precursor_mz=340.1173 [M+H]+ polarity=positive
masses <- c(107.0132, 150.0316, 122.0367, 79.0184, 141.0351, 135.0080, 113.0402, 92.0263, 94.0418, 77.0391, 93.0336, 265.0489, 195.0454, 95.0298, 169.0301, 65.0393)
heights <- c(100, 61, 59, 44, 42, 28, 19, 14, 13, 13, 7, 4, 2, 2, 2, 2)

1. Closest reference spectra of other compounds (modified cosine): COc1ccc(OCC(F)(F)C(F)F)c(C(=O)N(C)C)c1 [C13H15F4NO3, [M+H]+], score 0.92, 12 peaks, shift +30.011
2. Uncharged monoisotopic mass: 339.1094
3. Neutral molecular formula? C14H17F4NO4
4. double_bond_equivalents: 5
5. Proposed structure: COc1ccc(OCC(F)(F)C(F)F)c(C(=O)NCC(C)O)c1
6. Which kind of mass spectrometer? Bruker timsTOF Pro 2
7. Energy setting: 60 eV
8. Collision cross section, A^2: 168.8
